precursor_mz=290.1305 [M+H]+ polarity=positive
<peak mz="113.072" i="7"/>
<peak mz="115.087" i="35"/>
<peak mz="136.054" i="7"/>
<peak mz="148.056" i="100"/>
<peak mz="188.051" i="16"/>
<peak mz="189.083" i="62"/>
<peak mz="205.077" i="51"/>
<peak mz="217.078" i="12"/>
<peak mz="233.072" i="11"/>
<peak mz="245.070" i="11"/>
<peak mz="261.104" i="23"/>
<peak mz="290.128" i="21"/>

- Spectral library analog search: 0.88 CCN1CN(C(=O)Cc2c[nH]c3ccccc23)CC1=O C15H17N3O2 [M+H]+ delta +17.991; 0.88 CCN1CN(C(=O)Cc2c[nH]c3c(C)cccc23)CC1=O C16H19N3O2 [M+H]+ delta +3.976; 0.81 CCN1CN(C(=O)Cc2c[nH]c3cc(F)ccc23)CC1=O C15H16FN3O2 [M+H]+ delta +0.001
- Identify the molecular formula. C15H16FN3O2
- Which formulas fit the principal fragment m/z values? 261.104 C14H14FN2O2+, 245.070 C13H10FN2O2+, 217.078 C12H10FN2O+, 205.077 C11H10FN2O+, 189.083 C11H10FN2+, 188.051 C11H7FNO+, 148.056 C9H7FN+, 115.087 C5H11N2O+
- Compound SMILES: CCN1CN(C(=O)Cc2c[nH]c3ccc(F)cc23)CC1=O
- MS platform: Bruker timsTOF Pro 2
- CE: 20 eV
- Collision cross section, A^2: 229.7
